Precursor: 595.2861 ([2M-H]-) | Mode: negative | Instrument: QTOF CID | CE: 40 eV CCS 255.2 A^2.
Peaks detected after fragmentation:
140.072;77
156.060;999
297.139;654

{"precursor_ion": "C26H43N8O4S2-", "formula": "C13H22N4O2S", "rdbe": "5", "smiles": "CCCCc1nnc(NC(=O)NC2(CO)CCCC2)s1"}
